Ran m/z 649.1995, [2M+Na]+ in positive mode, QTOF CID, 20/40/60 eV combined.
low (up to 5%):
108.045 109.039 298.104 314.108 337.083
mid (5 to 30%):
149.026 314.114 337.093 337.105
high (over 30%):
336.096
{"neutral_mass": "313.1063", "formula": "C16H15N3O4", "rdbe": "11", "smiles": "Cc1noc(C23CC(CN2C(=O)c2cccc(C(=O)O)c2)C3)n1"}
